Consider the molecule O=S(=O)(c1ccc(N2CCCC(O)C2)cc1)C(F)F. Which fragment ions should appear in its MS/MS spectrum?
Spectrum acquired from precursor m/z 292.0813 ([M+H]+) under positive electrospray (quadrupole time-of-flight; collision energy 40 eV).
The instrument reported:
[131.0734,5%] "C9H9N+"
[159.1049,100%]
[177.1154,9%] "C11H15NO+"
[224.0744,3%] "C11H14NO2S+"
